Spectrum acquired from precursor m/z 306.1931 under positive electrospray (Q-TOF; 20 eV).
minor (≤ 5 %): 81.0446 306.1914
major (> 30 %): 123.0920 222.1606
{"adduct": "[M+H]+", "neutral_mass": "305.1852", "candidate_formulas": "C15H23N5O2 (+2.1 ppm), C15H31NOS2 (+3.7 ppm), C10H24ClN9 (+4.9 ppm); 10 CHNOPSFCl formulas within 10 ppm", "formula": "C15H23N5O2", "smiles": "CC(C)n1ccc(CN2CCOC(C)C2c2nc(C)no2)n1"}
